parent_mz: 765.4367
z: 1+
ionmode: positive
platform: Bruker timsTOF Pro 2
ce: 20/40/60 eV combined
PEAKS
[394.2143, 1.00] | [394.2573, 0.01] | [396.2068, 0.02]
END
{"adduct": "[2M+Na]+", "neutral_mass": "371.2243", "formula": "C18H33N3O3S"}
